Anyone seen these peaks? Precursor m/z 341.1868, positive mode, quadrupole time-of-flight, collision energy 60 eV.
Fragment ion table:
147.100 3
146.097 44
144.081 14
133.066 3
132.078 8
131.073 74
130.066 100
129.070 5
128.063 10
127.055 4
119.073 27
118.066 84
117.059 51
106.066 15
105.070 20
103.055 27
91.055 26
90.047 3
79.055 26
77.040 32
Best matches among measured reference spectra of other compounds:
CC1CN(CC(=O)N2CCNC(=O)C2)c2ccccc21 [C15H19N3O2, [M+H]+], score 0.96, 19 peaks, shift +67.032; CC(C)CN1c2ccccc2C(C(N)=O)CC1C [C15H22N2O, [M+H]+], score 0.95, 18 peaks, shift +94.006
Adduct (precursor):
[M+H]+
Which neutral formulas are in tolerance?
C12H26ClFN6O2 (+1.6 ppm), C20H24N2O3 (+2.4 ppm), C14H26F2N2O5 (-4.3 ppm), C20H27ClF2 (+7.6 ppm); 41 CHNOPSFCl formulas within 10 ppm
Provide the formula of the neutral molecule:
C20H24N2O3
Fragment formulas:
131.073 C9H9N+, 130.066 C9H8N+, 118.066 C8H8N+
Neutral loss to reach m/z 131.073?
C11H16NO3
Rings/DBs:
10
Q: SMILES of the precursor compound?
O=C(Cc1ccc(OCCN2CCc3ccccc32)cc1)NCCO
